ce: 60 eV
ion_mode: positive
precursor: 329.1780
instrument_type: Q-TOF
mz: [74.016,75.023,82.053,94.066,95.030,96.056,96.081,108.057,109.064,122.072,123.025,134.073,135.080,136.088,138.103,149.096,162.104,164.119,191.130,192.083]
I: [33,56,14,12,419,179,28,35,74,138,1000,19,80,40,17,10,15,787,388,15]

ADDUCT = [M+H]+
FORMULA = C18H21FN4O
NAME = 3-cyclopentyl-7-(2-fluorobenzoyl)-8-methyl-5H,6H,7H,8H-[1,2,4]triazolo[4,3-a]pyrazine
SMILES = CC1c2nnc(C3CCCC3)n2CCN1C(=O)c1ccccc1F
